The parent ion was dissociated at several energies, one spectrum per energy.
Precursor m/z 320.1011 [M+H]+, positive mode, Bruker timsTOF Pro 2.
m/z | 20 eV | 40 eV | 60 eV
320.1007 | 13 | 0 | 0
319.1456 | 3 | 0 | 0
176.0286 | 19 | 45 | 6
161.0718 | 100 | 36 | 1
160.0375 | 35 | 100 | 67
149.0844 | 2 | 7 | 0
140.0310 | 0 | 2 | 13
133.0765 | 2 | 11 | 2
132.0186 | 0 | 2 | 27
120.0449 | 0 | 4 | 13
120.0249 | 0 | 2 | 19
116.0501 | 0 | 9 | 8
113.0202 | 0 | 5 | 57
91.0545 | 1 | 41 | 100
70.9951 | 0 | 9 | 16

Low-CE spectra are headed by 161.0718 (C9H9N2O+); high-CE spectra are headed by 91.0545 (C7H7+).
FORMULA: C16H12F3N3O
NAME: N-[(5-benzyl-1,3,4-oxadiazol-2-yl)methyl]-2,4,5-trifluoroaniline
SMILES: Fc1cc(NCc2nnc(Cc3ccccc3)o2)c(F)cc1F
